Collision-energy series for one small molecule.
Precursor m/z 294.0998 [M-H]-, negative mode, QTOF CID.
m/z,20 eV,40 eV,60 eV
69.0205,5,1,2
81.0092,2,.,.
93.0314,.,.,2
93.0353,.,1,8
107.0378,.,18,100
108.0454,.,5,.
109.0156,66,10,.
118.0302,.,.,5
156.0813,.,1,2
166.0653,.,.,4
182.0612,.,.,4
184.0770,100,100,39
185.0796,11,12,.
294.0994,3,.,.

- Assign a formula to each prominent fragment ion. 184.0770 C12H10NO-; 109.0156 C3HN4O-
- Determine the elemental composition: C15H13N5O2
- Assigned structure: O=C(Cn1cnnn1)Nc1ccccc1Oc1ccccc1
